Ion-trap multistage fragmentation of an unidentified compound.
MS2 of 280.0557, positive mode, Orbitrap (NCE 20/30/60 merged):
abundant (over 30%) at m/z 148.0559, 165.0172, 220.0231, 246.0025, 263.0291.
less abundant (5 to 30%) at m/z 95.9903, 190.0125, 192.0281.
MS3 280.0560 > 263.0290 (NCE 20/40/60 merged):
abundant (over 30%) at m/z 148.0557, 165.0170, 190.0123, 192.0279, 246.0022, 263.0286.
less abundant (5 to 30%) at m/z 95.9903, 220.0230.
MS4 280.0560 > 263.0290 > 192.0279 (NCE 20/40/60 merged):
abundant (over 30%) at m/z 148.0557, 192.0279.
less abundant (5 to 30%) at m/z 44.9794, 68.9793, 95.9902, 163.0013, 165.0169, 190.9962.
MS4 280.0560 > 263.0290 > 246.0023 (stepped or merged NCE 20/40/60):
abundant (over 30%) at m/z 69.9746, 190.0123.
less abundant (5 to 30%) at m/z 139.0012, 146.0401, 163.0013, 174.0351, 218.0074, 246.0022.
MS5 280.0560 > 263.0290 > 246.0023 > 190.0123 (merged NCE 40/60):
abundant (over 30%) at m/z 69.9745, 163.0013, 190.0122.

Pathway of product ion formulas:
C12H11FN3O2S+ -(H3N)-> C12H8FN2O2S+ -(C2HNO2)-> C10H7FNS+
C12H11FN3O2S+ -(H3N)-> C12H8FN2O2S+ -(H3N)-> C12H5FNO2S+ -(C2O2)-> C10H5FNS+
Determine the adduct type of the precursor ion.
[M+H]+
Molecular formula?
C12H10FN3O2S
Which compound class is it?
Organoheterocyclic compounds > Thiophenes > Thiophene carboxylic acids and derivatives
Compound:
TPCA-1
What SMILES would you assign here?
C(N)(=O)Nc1sc(-c2ccc(F)cc2)cc1C(N)=O
